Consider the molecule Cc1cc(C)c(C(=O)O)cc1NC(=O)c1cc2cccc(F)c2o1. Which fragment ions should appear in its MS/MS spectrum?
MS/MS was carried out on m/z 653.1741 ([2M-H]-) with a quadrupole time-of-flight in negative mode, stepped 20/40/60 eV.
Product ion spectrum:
[135.025, 109] "C8H4FO-"
[146.061, 82] "C9H8NO-"
[178.031, 22] "C9H5FNO2-"
[190.051, 209] "C10H8NO3-"
[282.094, 210] "C17H13FNO2-"
[326.084, 999] "C18H13FNO4-"
Ion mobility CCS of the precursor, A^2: 251.9
